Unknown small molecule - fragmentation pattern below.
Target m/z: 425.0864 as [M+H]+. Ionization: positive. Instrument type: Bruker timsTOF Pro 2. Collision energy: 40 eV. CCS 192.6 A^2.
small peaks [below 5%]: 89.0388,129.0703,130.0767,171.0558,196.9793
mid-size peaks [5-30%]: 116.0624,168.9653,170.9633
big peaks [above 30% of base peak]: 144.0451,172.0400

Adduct [M+H]+ -> M = 425.0864 - 1.0073 = 424.0791 Da
The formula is C22H21BrN2O2 (+1.1 ppm, RDBE 13).
Assign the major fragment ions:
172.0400 C10H6NO2+, loss of C12H16BrN
171.0558 C10H7N2O+, loss of C12H15BrO
168.9653 C7H6Br+, loss of C15H16N2O2
144.0451 C9H6NO+, loss of C13H16BrNO
89.0388 C7H5+, loss of C15H17BrN2O2
Substructure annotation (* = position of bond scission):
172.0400 *C(=O)c1cc2ccccc2c(=O)[nH]1
168.9653 *Cc1cccc(Br)c1
144.0451 *c1cc2ccccc2c(=O)[nH]1
89.0388 *Cc1cccc(*)c1
Structure: C1(CC(Cc2cccc(Br)c2)NC(=O)c2cc3ccccc3c(=O)[nH]2)CC1 (C22H21BrN2O2).
